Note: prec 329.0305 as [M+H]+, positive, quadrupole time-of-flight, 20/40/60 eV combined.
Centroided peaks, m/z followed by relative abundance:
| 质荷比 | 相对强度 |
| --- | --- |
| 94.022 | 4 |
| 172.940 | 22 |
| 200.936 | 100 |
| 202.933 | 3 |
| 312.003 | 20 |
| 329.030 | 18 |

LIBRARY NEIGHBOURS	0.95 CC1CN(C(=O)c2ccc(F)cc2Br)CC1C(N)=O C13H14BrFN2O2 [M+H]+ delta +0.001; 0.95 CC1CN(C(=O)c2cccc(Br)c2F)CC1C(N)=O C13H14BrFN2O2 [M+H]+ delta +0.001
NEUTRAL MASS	328.0223
FORMULA	C13H14BrFN2O2
NEUTRAL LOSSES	H3N (ammonia) to 312.003
SMILES	CC1CN(C(=O)c2ccc(Br)cc2F)CC1C(N)=O
